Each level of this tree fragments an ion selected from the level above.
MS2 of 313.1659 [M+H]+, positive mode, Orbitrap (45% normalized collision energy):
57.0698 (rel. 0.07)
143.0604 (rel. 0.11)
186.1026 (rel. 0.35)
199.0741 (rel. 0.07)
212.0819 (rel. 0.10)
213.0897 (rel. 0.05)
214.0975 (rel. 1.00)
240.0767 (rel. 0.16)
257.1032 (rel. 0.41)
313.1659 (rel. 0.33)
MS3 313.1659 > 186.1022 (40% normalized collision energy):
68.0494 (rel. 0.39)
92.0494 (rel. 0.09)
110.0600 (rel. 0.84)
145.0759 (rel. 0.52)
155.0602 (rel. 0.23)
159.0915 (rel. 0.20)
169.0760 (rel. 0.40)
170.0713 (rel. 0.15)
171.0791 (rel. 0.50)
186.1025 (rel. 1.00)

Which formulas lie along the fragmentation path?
C17H21N4O2+ -(C6H9NO2)-> C11H12N3+
Candidate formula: C17H20N4O2. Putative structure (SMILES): CCC(C)NC(=O)c1cc2c(=O)n3cccc(C)c3nc2n1C.
